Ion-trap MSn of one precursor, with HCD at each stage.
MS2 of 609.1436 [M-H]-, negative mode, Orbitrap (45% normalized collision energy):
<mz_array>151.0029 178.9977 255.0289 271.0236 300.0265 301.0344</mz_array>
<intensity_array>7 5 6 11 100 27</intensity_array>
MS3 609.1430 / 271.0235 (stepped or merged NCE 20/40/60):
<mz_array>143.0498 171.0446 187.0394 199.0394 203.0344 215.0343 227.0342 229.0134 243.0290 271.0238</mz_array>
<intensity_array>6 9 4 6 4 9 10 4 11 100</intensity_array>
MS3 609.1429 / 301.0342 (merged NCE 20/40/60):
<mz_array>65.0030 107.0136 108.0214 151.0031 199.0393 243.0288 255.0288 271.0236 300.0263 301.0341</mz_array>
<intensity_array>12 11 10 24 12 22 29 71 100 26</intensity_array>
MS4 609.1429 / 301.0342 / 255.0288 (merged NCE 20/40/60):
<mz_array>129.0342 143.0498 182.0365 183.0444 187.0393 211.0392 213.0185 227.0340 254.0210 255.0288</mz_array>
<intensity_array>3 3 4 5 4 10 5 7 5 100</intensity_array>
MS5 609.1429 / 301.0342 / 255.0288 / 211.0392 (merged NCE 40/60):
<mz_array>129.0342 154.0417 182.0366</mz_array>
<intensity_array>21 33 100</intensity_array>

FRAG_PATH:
C27H29O16-, minus C13H22O10 gives C14H7O6-
C27H29O16-, minus C12H20O9 gives C15H9O7-, minus CH2O2 gives C14H7O5-, minus CO2 gives C13H7O3-
formula: C27H30O16
class: Flavonoid glycosides
np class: Shikimates and Phenylpropanoids > Flavonoids
smiles: CC1OC(OCC2OC(Oc3c(-c4ccc(O)c(O)c4)oc4cc(O)cc(O)c4c3=O)C(O)C(O)C2O)C(O)C(O)C1O
name: RUTIN
